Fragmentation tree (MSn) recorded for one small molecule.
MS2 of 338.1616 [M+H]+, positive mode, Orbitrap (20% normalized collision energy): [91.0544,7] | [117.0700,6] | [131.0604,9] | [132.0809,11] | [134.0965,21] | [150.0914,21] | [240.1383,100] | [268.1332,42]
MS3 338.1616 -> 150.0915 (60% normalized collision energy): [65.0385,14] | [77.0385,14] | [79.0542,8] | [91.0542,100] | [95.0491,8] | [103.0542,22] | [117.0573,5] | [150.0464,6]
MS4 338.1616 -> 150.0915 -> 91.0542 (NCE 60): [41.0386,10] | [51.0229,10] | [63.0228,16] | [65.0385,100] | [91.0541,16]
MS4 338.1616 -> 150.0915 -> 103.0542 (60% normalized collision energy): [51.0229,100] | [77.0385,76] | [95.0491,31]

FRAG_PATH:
C18H20N5O2+ -(C9H8N4O)-> C9H12NO+ -(C2H5NO)-> C7H7+
C18H20N5O2+ -(C9H8N4O)-> C9H12NO+ -(CH5NO)-> C8H7+
Q: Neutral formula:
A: C18H19N5O2
Q: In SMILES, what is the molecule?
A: O=C(NC(CO)Cc1ccccc1)C(c1ccccc1)n1cnnn1
